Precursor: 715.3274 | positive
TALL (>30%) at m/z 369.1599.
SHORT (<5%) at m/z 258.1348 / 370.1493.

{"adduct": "[2M+Na]+", "neutral_mass": "346.1693", "formula": "C19H23FN2O3", "smiles": "CC1CN(C(=O)c2ccc(COc3ccccc3F)o2)CC1N(C)C", "instrument": "Bruker timsTOF Pro 2", "collision_energy": "40 eV", "ccs": "263.6"}
